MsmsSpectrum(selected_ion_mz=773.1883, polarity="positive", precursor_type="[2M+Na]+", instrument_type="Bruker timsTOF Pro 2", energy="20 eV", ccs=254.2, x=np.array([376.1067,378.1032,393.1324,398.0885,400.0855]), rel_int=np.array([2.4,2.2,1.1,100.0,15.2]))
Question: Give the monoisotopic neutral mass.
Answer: 375.0986
Question: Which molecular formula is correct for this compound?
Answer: C18H18ClN3O4
